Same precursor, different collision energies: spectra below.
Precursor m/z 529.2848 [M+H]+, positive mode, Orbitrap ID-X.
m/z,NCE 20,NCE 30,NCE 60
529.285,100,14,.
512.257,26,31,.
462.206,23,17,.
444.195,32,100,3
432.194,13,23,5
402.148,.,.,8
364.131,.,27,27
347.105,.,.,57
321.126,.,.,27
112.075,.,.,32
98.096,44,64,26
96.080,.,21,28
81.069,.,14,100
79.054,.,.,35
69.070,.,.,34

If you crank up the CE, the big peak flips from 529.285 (C29H34FN8O+) to 81.069 (C6H9+).
Q: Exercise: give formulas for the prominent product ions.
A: 512.257 C29H31FN7O+; 444.195 C24H23FN7O+; 432.194 C23H23FN7O+; 347.105 C18H12FN6O+; 321.126 C17H14FN6+; 112.075 C6H10NO+; 98.096 C6H12N+; 96.080 C6H10N+
Q: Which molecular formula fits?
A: C29H33FN8O
Q: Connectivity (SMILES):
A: C1CC(N)CCC1Nc1nc(Nc2ccc(C(=O)N3CCCCC3)cc2)c2ncn(-c3cccc(F)c3)c2n1
Q: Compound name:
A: Purfalcamine
